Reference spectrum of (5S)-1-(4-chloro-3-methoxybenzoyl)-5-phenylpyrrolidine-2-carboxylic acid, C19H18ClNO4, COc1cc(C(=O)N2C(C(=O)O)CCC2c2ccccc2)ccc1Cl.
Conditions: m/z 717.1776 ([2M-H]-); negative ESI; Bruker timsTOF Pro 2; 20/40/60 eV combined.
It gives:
141.011 6 C7H6ClO-
210.031 11 C10H9ClNO2-
286.063 8 C16H13ClNO2-
358.085 100 C19H17ClNO4-
